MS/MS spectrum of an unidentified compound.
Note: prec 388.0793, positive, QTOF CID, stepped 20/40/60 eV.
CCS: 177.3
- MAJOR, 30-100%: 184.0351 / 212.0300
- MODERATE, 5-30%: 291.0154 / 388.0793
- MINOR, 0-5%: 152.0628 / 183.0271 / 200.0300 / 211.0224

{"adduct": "[M+H]+", "formula": "C18H17N3O3S2", "smiles": "Cn1cc(NC(=O)c2ccccc2Sc2ccc(S(C)(=O)=O)cc2)cn1"}
